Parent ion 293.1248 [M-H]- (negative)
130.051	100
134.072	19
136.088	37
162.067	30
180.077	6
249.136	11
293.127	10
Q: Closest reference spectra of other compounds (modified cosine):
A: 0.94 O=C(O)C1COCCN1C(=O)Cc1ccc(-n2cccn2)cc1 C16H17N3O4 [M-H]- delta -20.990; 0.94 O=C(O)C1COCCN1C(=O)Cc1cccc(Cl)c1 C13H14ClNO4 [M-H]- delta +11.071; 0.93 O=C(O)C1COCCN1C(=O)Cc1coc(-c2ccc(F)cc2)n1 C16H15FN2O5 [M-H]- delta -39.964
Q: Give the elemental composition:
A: C13H18N4O4
Q: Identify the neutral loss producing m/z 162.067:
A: C5H9NO3
Q: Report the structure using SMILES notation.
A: Cn1nc(C2CC2)nc1CC(=O)N1CCOCC1C(=O)O
Q: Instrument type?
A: Bruker timsTOF Pro 2
Q: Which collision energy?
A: 20/40/60 eV combined
Q: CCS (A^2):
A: 172.6
